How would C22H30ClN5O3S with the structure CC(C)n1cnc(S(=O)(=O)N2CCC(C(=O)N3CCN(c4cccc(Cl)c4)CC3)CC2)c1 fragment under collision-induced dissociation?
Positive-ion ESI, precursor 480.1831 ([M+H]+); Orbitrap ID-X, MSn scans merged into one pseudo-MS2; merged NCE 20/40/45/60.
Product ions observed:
[43.0542,18%] <C3H7+>,[67.0290,18%] <C3H3N2+>,[70.0650,21%] <C4H8N+>
[82.0650,29%] <C5H8N+>,[99.0010,21%],[141.0480,32%]
[149.0014,95%],[191.0484,85%] <C6H11N2O3S+>,[202.0644,20%] <C7H12N3O2S+>
[256.1113,42%] <C11H18N3O2S+>,[284.1064,33%] <C12H18N3O3S+>,[480.1822,100%] <C22H31ClN5O3S+>
